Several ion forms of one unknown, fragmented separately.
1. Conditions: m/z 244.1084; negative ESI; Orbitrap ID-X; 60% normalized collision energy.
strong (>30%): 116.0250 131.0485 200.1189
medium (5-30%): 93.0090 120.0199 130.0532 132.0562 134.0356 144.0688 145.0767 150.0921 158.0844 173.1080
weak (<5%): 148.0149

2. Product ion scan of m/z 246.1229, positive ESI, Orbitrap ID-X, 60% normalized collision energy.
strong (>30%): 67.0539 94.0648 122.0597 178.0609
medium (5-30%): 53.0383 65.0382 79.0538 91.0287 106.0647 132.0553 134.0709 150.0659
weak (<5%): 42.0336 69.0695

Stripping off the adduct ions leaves 245.1157 from 244.1084 as [M-H]-, 245.1156 from 246.1229 as [M+H]+.
1. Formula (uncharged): C13H15N3O2
2. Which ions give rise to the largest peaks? from the [M+H]+ precursor, 178.0609 C8H8N3O2+; 150.0659 C7H8N3O+; 132.0553 C7H6N3+; 67.0539 C5H7+; 53.0383 C4H5+
3. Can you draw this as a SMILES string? Cc1cc(C(=O)O)c2cnn(C3CCCC3)c2n1
